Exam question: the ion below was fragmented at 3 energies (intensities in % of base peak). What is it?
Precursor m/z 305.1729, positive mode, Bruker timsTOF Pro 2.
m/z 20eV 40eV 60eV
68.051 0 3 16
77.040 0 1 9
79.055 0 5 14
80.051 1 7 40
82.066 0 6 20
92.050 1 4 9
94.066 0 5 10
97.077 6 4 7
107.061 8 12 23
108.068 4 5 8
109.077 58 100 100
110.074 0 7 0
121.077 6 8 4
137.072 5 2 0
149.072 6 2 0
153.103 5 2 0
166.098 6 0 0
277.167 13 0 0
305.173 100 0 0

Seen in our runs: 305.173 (C14H21N6O2+) tops the low-energy scan, 109.077 (C6H9N2+) tops the high-energy scan.
1. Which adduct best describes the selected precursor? [M+H]+
2. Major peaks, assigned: 109.077 C6H9N2+; 107.061 C6H7N2+; 94.066 C6H8N+; 82.066 C5H8N+; 80.051 C5H6N+; 68.051 C4H6N+
3. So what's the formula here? C14H20N6O2
4. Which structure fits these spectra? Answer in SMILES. C1(c2c[nH]nn2)CN(C(=O)Cn2nc(C)cc2C)CC1OC
